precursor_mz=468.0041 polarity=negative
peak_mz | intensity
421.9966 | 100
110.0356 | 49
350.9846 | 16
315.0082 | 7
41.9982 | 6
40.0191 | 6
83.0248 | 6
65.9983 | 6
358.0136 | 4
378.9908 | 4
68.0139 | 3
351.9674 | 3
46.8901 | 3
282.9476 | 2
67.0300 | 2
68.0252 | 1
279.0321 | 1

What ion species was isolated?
[M+HCOO]-
So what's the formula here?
C17H12Cl3N5O2
Chemical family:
Benzenoids > Benzene and substituted derivatives > Benzophenones
Proposed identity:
Carboxyamidotriazole
Canonical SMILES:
NC(=O)c1nnn(Cc2cc(Cl)c(C(=O)c3ccc(Cl)cc3)c(Cl)c2)c1N
Instrument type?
Orbitrap ID-X, MSn scans merged into one pseudo-MS2
Collision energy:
NCE 15/20/40/60 merged
